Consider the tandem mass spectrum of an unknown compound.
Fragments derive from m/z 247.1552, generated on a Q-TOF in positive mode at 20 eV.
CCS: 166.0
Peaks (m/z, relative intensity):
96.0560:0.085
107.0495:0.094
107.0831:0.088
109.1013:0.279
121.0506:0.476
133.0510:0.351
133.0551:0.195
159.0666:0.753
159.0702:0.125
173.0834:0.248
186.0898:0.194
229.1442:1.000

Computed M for [M+H]+: 247.1552 - 1.0073 = 246.1479
With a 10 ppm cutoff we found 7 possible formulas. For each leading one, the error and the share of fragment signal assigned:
C13H18N4O -0.6 ppm, 89%
C12H22O5 +4.9 ppm, 81%
C11H23N2O2P -7.3 ppm, 69%
C12H23ClN2O -8.0 ppm, 64%
m/z 173.0834 fits C9H9N4+ from C13H18N4O but has no sub-formula in C12H22O5.
Most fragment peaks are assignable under C13H18N4O, so it is kept (-0.6 ppm, RDBE 7).
Explaining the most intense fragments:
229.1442 C13H17N4+, loss of water (H2O)
159.0666 C8H7N4+, loss of C5H12O
133.0510 C6H5N4+, loss of C7H14O
121.0506 C5H5N4+, loss of C8H14O
109.1013 C8H13+, loss of C5H6N4O
Explained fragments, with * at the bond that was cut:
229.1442 *C(C(C)C)C1(CNc2cnc(C#N)cn2)CC1
133.0510 *CNc1cnc(C#N)cn1
121.0506 *Nc1cnc(C#N)cn1
109.1013 *CC1(C(*)C(C)C)CC1
The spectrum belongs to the C13H18N4O compound CC(C)C(O)C1(CNc2cnc(C#N)cn2)CC1.
